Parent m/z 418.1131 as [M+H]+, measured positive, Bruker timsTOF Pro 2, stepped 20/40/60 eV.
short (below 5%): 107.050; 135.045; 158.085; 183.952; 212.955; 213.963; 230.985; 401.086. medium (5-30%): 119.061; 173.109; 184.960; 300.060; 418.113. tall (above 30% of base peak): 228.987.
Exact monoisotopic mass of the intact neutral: 417.1052. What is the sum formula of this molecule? C20H24BrN3O2. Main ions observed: 300.060 C13H19BrNO2+; 228.987 C9H10BrO2+; 184.960 C7H6BrO+; 173.109 C11H13N2+; 119.061 C7H7N2+. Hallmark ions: 107.050 = hydroxybenzyl. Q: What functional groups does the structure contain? methoxy; secondary amine; benzene ring; imidazole; aryl bromide. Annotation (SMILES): COc1cc(Br)c(CNC(c2nc3ccccc3[nH]2)C(C)C)cc1OC.
